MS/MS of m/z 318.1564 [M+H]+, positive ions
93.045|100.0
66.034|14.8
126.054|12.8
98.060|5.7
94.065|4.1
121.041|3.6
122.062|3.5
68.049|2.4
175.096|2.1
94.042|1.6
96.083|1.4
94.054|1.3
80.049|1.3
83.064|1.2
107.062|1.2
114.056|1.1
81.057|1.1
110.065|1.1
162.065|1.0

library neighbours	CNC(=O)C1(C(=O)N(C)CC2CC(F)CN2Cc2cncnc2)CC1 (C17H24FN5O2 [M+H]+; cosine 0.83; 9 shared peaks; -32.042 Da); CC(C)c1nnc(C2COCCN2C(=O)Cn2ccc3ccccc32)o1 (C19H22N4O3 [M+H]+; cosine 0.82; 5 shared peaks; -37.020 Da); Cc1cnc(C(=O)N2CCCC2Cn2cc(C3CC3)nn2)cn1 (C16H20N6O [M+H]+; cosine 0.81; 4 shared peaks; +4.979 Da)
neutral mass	317.1488
formula	C15H19N5O3
fragments	126.054 C6H8NO2+, 98.060 C5H8NO+, 94.065 C6H8N+, 93.045 C5H5N2+, 66.034 C4H4N+
name	N-methyl-1-[1-(5-methylpyrazine-2-carbonyl)azetidin-3-yl]-5-oxopyrrolidine-3-carboxamide
smiles	C1C(C(=O)NC)CC(=O)N1C1CN(C(=O)c2cnc(C)cn2)C1
instrument	Bruker timsTOF Pro 2
collision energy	60 eV
ccs	169.9
